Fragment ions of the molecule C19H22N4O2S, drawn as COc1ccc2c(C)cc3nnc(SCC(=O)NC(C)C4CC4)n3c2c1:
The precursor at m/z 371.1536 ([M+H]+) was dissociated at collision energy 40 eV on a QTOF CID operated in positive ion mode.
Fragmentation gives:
# 30-100%
244.055 [C12H10N3OS+]	172.076
# 5-30%
286.065 [C14H12N3O2S+]	246.058	258.071 [C13H12N3OS+]	216.049	243.046	214.098 [C12H12N3O+]	303.091 [C14H15N4O2S+]
# 0-5%
160.076	187.087	288.063	226.098
